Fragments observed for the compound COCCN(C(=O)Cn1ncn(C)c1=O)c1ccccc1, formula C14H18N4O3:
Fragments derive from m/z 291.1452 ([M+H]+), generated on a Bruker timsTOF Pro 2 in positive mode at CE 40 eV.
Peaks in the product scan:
ion 164.108: 7 [C10H14NO+]
ion 148.076: 26 [C9H10NO+]
ion 132.081: 9 [C9H10N+]
ion 120.081: 36 [C8H10N+]
ion 119.072: 3
ion 118.065: 5 [C8H8N+]
ion 117.058: 4 [C8H7N+]
ion 112.051: 100 [C4H6N3O+]
ion 106.066: 2 [C7H8N+]
ion 103.055: 3 [C8H7+]
ion 91.055: 2 [C7H7+]
